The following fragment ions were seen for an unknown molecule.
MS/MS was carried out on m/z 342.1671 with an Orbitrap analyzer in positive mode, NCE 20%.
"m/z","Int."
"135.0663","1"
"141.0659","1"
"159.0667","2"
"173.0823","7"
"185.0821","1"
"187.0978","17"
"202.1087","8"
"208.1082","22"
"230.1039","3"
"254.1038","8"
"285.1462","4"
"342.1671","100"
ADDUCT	[M+H]+
FORMULA	C16H19N7O2
SMILES	Cn1c(N2CCC(Nc3ncnn4cccc34)C2)cc(=O)n(C)c1=O
